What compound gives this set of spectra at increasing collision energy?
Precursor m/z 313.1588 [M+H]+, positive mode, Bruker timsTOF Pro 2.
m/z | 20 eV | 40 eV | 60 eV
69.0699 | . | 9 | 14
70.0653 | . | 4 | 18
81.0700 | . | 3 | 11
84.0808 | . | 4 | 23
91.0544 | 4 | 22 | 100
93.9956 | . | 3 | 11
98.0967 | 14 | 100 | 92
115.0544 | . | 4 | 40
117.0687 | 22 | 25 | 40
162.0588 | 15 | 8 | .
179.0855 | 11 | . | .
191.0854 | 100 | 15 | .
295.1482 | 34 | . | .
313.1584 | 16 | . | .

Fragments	295.1482 C15H23N2O2S+; 162.0588 C6H12NO2S+; 117.0687 C9H9+; 115.0544 C9H7+; 98.0967 C6H12N+; 93.9956 CH4NO2S+; 91.0544 C7H7+; 84.0808 C5H10N+
Formula	C15H24N2O3S
Smiles	CC1CCCN(S(=O)(=O)NCC(O)Cc2ccccc2)C1
